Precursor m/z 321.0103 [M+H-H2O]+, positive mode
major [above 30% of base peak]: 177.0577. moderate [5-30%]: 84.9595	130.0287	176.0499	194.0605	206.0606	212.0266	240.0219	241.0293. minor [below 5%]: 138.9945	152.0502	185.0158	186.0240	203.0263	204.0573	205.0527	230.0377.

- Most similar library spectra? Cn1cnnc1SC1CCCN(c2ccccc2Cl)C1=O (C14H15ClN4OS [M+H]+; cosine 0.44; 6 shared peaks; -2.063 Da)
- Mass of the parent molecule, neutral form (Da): 338.0128
- Formulas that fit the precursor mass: C22H7ClO2 (+0.4 ppm), C17H4F2N2O4 (-1.0 ppm), C14H11ClN2O4S (+2.3 ppm); 68 CHNOPSFCl formulas within 5 ppm
- Neutral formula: C14H11ClN2O4S
- Assigned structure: NS(=O)(=O)c1cc(C2(O)NC(=O)c3ccccc32)ccc1Cl
- State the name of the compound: chlorthalidone
- Instrument: Orbitrap ID-X
- Energy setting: NCE 60
